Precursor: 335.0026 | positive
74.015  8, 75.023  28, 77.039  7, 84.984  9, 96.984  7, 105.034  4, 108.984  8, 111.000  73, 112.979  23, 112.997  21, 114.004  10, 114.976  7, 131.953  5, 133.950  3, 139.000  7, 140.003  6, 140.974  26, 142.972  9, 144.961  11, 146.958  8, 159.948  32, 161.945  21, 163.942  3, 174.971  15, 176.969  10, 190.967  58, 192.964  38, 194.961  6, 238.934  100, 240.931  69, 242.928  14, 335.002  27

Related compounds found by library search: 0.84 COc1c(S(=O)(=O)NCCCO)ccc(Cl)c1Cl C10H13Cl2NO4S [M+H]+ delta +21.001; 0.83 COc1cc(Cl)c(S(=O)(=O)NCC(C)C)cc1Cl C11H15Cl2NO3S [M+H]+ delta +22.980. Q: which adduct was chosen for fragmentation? [M+H]+. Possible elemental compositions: C10H6Cl2F2N6O (+1.5 ppm), C12H12Cl2N2O3S (+2.3 ppm), C7H3F5N4O6 (-5.8 ppm), C10H11Cl2F3N2OS (+9.6 ppm); 118 CHNOPSFCl formulas within 10 ppm. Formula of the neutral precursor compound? C12H12Cl2N2O3S. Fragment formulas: 238.934 C7H5Cl2O3S+; 159.948 C6H2Cl2O+; 111.000 C6H4Cl+. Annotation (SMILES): COc1c(S(=O)(=O)n2nc(C)cc2C)ccc(Cl)c1Cl. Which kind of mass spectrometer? Bruker timsTOF Pro 2. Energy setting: 20/40/60 eV combined. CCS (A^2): 164.1.
